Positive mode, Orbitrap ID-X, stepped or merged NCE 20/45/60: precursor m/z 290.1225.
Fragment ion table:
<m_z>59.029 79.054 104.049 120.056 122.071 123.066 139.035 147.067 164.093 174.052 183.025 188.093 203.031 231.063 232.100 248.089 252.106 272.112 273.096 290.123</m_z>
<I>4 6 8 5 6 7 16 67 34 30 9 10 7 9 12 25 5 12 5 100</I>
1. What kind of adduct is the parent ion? [M+H]+
2. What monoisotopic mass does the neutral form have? 289.1150
3. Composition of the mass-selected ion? C11H15F3N5O+
4. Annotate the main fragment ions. 272.112 C11H13F3N5+, 164.093 C7H10N5+, 147.067 C7H7N4+
5. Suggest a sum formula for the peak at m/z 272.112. C11H13F3N5+
6. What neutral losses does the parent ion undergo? H2O (water) to 272.112
7. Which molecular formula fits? C11H14F3N5O
8. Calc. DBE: 6
9. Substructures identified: alcohol, aniline nitrogen, pyrazole, pyrimidine, trifluoromethyl
10. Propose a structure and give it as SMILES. Cc1nc(NC(CO)CC(F)(F)F)c2cnn(C)c2n1
